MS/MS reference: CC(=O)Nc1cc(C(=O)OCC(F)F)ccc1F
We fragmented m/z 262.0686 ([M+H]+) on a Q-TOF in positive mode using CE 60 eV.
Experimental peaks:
110.0405:1.00 90.0341:0.89 111.0480:0.81 83.0293:0.75 138.0349:0.36 109.0454:0.21 63.0228:0.14 65.0201:0.14 92.0496:0.12 95.0293:0.08 135.0465:0.07 89.0382:0.06
CCS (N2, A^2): 158.6
